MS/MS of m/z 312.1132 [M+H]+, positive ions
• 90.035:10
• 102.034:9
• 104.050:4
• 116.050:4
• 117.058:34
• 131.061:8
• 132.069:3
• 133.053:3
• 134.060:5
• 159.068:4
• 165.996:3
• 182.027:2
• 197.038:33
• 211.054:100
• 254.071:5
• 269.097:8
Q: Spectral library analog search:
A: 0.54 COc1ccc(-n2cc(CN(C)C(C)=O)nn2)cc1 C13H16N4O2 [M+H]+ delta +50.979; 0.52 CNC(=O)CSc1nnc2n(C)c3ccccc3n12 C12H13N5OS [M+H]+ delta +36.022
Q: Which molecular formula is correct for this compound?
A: C12H17N5O3S
Q: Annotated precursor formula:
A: C12H18N5O3S+
Q: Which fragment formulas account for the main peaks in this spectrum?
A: 254.071 C9H12N5O2S+, 159.068 C8H7N4+
Q: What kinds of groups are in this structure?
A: alcohol, sulfonamide, benzene ring
Q: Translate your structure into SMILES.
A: CC(CO)N(C)S(=O)(=O)c1cccc(-c2nnnn2C)c1
Q: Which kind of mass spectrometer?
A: Bruker timsTOF Pro 2
Q: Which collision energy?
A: 40 eV
Q: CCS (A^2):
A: 165.9
